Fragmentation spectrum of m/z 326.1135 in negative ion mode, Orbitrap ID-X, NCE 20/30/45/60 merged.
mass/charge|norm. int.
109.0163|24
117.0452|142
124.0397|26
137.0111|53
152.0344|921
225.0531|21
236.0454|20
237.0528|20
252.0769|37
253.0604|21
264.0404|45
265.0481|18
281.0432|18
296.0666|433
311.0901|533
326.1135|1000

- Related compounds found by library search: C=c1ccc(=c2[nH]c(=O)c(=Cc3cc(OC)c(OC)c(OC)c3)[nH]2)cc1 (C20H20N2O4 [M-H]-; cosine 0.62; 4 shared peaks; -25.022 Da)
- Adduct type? [M-H]-
- What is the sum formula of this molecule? C17H17N3O4
- Which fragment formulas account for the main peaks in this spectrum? 311.0901 C16H13N3O4-; 296.0666 C15H10N3O4-; 252.0769 C14H10N3O2-; 117.0452 C7H5N2-
- Losses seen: CH3 (a methyl radical) to 311.0901
- Which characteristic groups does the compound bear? amide, methoxy, benzene ring, pyrazole
- Output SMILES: COc1cc(NC(=O)c2n[nH]c3ccccc23)cc(OC)c1OC
